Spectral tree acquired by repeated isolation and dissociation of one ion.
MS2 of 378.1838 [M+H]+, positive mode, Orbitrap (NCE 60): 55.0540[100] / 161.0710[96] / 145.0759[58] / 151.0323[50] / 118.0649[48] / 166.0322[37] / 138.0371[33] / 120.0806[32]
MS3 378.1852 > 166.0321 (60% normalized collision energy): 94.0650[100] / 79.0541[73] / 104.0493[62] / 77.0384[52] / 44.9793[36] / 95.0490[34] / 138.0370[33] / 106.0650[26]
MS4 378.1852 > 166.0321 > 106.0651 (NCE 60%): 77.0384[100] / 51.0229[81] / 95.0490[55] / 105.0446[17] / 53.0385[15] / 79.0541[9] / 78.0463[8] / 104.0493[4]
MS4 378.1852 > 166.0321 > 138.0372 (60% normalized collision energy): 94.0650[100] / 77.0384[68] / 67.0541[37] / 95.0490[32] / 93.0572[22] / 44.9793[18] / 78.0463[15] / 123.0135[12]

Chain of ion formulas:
C19H28N3O3S+ -(C11H20N2O2)-> C8H8NOS+ -(COS)-> C7H8N+
C19H28N3O3S+ -(C11H20N2O2)-> C8H8NOS+ -(CO)-> C7H8NS+
Give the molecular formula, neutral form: C19H27N3O3S. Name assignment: 1-AZEPANYL(1-BUTYL-7-METHYL-4,4-DIOXIDO-1H-4,1,2-BENZOTHIADIAZIN-3-YL)METHANONE. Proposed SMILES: O=S1(=O)C(C(=O)N2CCCCCC2)=NN(CCCC)c2cc(C)ccc21.
